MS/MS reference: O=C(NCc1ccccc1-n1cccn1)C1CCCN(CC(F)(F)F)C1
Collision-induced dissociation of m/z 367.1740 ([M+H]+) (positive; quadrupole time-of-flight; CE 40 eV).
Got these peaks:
- Dominant, >30%: 157.0766 [C10H9N2+] / 166.0845 [C7H11F3N+]
- Intermediate, 5-30%: 130.0660 / 138.0533 [C5H7F3N+]
- Minor, <5%: 117.0581 / 194.0795 [C8H11F3NO+] / 126.0530 [C4H7F3N+] / 110.0220 [C3H3F3N+] / 174.1035
